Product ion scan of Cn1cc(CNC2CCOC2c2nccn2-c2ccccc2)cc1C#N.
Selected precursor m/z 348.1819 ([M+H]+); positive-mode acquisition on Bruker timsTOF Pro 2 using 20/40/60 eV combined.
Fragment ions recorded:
tall, >30%	119.061
medium, 5-30%	348.182	275.129	92.050
short, <5%	212.118	330.171	103.029
Ion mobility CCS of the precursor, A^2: 182.5
